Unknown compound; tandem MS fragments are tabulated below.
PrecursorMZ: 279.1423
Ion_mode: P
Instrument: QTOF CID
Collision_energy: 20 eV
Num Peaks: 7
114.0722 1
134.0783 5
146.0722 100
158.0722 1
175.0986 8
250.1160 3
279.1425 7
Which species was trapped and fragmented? [M+H]+
Best-fit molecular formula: C14H16F2N4
What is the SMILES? CC(NCc1nncn1-c1ccccc1)C1CC1(F)F
